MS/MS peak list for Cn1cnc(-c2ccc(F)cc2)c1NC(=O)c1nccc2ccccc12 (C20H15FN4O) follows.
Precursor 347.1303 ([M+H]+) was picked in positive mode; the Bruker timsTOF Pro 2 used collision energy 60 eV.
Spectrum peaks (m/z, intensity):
# 30-100%
122.0409 130.0657 [C9H8N+] 135.0485 149.0601 150.0356 176.0390 191.0626 218.0733 [C11H9FN3O+]
# 5-30%
77.0392 95.0299 [C6H4F+] 103.0549 121.0331 123.0245 128.0500 [C9H6N+] 134.0406 148.0481 163.0670 [C9H8FN2+] 203.0495
# 0-5%
175.0551 190.0548
